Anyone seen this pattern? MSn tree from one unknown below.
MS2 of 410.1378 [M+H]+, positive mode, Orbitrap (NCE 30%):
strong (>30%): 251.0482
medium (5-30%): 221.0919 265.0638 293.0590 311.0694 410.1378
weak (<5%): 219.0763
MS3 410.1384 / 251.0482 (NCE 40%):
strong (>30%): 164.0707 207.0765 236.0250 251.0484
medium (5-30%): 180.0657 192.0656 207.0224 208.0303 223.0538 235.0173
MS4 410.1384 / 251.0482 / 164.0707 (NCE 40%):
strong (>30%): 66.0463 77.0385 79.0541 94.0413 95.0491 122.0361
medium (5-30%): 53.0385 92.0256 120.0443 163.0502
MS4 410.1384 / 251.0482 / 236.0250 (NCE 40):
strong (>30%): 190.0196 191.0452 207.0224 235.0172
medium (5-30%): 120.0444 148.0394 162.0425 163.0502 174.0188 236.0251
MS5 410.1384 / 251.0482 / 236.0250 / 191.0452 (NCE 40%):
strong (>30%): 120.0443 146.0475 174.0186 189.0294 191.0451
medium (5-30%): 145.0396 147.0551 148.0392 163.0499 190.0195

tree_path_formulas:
C18H24N3O6S+, minus C7H13NO3 gives C11H11N2O3S+, minus CH3 gives C10H8N2O3S+, minus CHS gives C9H7N2O3+
formula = C18H23N3O6S
smiles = [nH]1c(CSCC(=O)NC(C(=O)O)C(C)C)nc(=O)c2cc(OC)c(OC)cc12
